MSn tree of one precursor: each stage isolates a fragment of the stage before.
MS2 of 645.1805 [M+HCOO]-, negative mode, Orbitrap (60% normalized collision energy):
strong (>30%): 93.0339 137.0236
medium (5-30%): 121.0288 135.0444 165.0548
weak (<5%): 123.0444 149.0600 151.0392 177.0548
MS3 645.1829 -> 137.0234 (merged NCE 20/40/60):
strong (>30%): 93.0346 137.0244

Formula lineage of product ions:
C31H33O15- -(C24H28O12)-> C7H5O3-
Q: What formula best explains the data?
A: C30H32O13
Q: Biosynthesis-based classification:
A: Terpenoids; Monoterpenoids
Q: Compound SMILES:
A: CC12CC3(O)OC(O1)C1(COC(=O)c4ccc(O)cc4)C3CC21OC1OC(COC(=O)c2ccccc2)C(O)C(O)C1O
Q: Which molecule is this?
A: Benzoyloxypaeoniflorin
Q: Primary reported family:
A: Paeoniaceae
